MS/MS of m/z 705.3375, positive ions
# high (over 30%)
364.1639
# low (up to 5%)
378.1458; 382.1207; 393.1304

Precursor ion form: [2M+Na]+. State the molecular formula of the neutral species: C19H23N3O3. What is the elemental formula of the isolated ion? C38H46N6NaO6+. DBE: 10. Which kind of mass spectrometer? Bruker timsTOF Pro 2. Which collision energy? 40 eV. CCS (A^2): 262.2.
